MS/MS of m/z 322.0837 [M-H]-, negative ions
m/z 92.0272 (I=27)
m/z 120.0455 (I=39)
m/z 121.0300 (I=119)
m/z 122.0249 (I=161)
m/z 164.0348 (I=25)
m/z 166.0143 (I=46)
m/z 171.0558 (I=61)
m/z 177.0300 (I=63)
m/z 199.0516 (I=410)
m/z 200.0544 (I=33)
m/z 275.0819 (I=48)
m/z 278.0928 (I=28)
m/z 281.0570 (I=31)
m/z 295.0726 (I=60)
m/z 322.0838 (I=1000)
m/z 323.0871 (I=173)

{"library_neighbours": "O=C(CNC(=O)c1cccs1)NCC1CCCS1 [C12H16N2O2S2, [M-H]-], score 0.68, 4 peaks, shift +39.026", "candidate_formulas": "C17H13N3O4 (+1.1 ppm), C9H14F5N3O4 (+1.6 ppm), C11H19Cl2N5O2 (-1.9 ppm), C13H20F2NO2PS (-3.3 ppm); 62 CHNOPSFCl formulas within 10 ppm", "formula": "C17H13N3O4", "precursor_ion": "C17H12N3O4-", "smiles": "O=C(NCc1coc(-c2ccccc2)n1)c1cccc([N+](=O)[O-])c1", "name": "3-nitro-N-[(2-phenyl-1,3-oxazol-4-yl)methyl]benzamide", "instrument": "Bruker timsTOF Pro 2", "collision_energy": "20 eV", "ccs": "181.1"}
